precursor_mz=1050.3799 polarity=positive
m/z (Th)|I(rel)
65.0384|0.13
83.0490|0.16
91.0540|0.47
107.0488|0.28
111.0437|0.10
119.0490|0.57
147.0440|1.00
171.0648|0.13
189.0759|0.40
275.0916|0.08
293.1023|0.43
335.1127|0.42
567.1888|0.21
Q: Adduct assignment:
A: [M+NH4]+
Q: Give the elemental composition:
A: C49H60O24
Q: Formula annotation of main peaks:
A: 147.0440 C9H7O2+; 119.0490 C8H7O+; 91.0540 C7H7+
Q: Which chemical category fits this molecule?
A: Phenylpropanoids and polyketides > Flavonoids > Flavonoid glycosides
Q: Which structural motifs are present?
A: ester, ketone, phenol, alcohol, glycoside, benzene ring
Q: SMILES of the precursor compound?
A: CC(=O)OC1C(OC2C(C)OC(Oc3cc(O)c(C4OCC(O)C(O)C4OC4OC(C)C(O)C(O)C4O)c(O)c3C(=O)CCc3ccc(O)cc3)C(OC(=O)C=Cc3ccc(O)cc3)C2O)OC(C)C(O)C1O
Q: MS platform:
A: Orbitrap ID-X
Q: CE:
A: NCE 15/20/60 merged
